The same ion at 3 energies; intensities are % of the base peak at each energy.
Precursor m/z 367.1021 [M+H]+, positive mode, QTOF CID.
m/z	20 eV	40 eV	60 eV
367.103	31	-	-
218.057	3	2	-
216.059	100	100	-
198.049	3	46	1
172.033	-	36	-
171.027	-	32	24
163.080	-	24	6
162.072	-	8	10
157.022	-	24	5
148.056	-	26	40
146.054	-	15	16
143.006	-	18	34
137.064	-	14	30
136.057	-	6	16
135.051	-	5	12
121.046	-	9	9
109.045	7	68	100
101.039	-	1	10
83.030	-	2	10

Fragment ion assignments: 216.059 C10H12ClFNO+. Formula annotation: C18H17ClF2N2O2. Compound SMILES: c1cc(CNC(=O)N2CCOC(c3ccc(F)c(Cl)c3)C2)ccc1F.
